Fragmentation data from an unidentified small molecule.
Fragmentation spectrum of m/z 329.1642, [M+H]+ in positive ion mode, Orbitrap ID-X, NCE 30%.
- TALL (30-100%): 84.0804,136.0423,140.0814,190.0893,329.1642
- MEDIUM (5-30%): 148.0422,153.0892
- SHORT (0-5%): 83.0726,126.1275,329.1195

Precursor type [M+H]+; M(neutral) = 329.1642 - 1.0073 = 328.1569 Da.
My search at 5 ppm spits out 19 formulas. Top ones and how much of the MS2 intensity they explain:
C14H24N4O3S 0.0 ppm, 100%
C12H18F2N8O -0.7 ppm, 100%
C17H20F4N2 +2.0 ppm, 82%
C14H22ClFN6 -2.8 ppm, 85%
C9H19F3N8O2 -4.2 ppm, 100%
Product-ion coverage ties C14H24N4O3S with C12H18F2N8O; formula assigned as C14H24N4O3S (0.0 ppm, RDBE 5).
Fragment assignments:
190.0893 C8H16NO2S+, loss of C6H9N3O
153.0892 C7H11N3O+, loss of C7H14NO2S
148.0422 C5H10NO2S+, loss of C9H15N3O
140.0814 C6H10N3O+, loss of C8H15NO2S
136.0423 C4H10NO2S+, loss of C10H15N3O
84.0804 C5H10N+, loss of C9H15N3O3S; tetrahydropyridinium (piperidine type)
83.0726 C5H9N+, loss of C9H16N3O3S
Fragment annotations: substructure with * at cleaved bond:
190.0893 *C1CCCN(S(=O)(=O)CCC)C1
153.0892 *C(*)Oc1nccnc1N(C)C
140.0814 *Oc1nccnc1N(C)C
84.0804 *C1CCCN(*)C1
The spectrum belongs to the C14H24N4O3S compound CCCS(=O)(=O)N1CCCC(Oc2nccnc2N(C)C)C1.
